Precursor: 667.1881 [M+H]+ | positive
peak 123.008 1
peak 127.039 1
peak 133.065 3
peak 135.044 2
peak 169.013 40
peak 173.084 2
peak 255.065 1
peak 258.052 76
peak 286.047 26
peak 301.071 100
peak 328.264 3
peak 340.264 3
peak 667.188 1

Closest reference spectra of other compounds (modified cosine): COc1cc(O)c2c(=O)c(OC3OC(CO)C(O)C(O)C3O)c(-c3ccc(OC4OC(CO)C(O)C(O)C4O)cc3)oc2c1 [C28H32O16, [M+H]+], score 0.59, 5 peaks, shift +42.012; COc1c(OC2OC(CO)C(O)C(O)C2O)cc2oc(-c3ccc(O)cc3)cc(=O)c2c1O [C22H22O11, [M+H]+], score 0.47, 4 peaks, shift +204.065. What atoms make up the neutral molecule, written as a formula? C30H34O17. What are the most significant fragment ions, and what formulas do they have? 301.071 C16H13O6+, 286.047 C15H10O6+, 258.052 C14H10O5+, 169.013 C7H5O5+. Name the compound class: Phenylpropanoids and polyketides > Flavonoids > Flavonoid glycosides. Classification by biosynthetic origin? Shikimates and Phenylpropanoids > Flavonoids. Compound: 7-[2-O-(6-O-Acetyl-beta-D-allopyranosyl)-beta-D-glucopyranosyloxy]-5,8-dihydroxy-4'-methoxyflavone. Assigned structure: COc1ccc(-c2cc(=O)c3c(O)cc(OC4OC(CO)C(O)C(O)C4OC4OC(COC(C)=O)C(O)C(O)C4O)c(O)c3o2)cc1. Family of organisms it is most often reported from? Lamiaceae. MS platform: Orbitrap ID-X, MSn scans merged into one pseudo-MS2. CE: stepped or merged NCE 20/30/40/60.
